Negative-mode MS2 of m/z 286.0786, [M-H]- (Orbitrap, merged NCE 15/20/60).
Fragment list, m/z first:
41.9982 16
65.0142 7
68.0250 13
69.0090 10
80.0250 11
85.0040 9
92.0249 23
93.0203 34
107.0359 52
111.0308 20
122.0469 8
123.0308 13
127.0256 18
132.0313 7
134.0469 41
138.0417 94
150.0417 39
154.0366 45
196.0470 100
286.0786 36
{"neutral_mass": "287.0866", "formula": "C9H13N5O6", "smiles": "[N+](=O)([O-])c1c(N)ncnc1NC1OC(CO)C(O)C1O", "name": "Clitocine"}
